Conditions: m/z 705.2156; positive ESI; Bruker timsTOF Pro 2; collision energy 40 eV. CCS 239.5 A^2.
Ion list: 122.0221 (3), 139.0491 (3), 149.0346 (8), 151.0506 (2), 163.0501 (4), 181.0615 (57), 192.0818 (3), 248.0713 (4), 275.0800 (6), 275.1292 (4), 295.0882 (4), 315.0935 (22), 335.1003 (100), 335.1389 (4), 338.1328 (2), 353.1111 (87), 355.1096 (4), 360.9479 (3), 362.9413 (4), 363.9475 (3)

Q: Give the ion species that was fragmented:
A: [2M+H]+
Q: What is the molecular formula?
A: C17H15F3N2O3
Q: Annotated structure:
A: O=C(c1cccc(=O)[nH]1)N1CC(O)CC1c1ccccc1C(F)(F)F
